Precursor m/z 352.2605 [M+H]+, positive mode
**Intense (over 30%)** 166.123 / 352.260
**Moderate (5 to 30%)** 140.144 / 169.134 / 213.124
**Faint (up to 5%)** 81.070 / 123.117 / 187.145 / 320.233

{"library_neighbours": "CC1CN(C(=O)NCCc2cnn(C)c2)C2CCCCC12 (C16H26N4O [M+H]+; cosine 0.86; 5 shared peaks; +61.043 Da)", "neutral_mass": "351.2522", "formula": "C19H33N3O3", "fragments": "213.124 C10H17N2O3+, 169.134 C9H17N2O+, 166.123 C10H16NO+, 140.144 C9H18N+", "smiles": "N1(C(=O)CCOC)CCC(NC(=O)N2C(C)CC3CCCCC32)CC1", "instrument": "Bruker timsTOF Pro 2", "collision_energy": "20 eV", "ccs": "184.5"}
